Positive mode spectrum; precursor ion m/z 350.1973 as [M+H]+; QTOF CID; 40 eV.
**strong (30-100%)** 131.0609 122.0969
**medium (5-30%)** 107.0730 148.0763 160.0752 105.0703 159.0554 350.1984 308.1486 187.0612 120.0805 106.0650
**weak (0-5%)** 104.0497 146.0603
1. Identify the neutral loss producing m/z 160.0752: C10H14N4
2. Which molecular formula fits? C20H23N5O
3. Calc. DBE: 12
4. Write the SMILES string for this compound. c1(C)ccc(C)c(N(C(=O)Cc2ccc(-n3cnnn3)cc2)C(C)C)c1
